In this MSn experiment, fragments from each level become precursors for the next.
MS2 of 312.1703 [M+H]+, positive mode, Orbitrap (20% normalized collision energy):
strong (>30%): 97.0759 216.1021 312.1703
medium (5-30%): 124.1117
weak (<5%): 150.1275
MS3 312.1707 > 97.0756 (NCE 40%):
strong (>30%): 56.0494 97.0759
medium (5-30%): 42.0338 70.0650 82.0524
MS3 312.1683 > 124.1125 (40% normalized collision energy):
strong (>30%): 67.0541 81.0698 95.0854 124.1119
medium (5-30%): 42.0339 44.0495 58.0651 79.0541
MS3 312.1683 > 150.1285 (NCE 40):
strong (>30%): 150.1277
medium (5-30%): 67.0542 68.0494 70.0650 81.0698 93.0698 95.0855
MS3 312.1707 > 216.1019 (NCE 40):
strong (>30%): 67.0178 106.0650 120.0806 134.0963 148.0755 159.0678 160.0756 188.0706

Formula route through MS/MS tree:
C18H22N3O2+ -(C13H13NO2)-> C5H9N2+
C18H22N3O2+ -(C5H8N2)-> C13H14NO2+
formula: C18H21N3O2
smiles: c1cc(N2C(=O)CC(Cn3nc(C)cc3C)C2=O)ccc1CC
